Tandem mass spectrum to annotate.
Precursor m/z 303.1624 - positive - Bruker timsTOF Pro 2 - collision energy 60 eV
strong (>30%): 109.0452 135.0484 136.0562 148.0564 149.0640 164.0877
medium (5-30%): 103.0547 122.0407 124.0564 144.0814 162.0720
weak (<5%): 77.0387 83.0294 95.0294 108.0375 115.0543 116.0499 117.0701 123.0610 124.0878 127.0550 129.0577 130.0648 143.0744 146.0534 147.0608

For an [M+H]+ ion, the uncharged species has mass 303.1624 - 1.0073 = 302.1551 Da.
22 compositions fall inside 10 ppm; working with C16H19FN4O (+2.8 ppm; RDBE 9).
Explained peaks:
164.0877 C10H11FN+, loss of C6H9N3O
149.0640 C9H8FN+, loss of C7H12N3O
148.0564 C9H7FN+, loss of C7H13N3O
136.0562 C8H7FN+, loss of C8H13N3O
135.0484 C8H6FN+, loss of C8H14N3O
124.0564 C7H7FN+, loss of C9H13N3O
109.0452 C7H6F+, loss of C9H14N4O; fluorobenzyl
Structure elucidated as Cc1cc(NC(=O)CN2CCCc3cc(F)ccc32)n(C)n1; its formula is C16H19FN4O.
